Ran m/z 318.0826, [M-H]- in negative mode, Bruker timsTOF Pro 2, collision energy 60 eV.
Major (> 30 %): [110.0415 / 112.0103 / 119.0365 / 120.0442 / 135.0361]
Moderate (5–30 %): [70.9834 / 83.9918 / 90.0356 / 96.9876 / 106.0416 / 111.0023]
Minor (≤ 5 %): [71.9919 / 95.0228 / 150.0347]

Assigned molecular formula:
C14H14FN5OS
Tentative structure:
Cc1cn2nc(N(C)CC(=O)Nc3cccc(F)c3)sc2n1
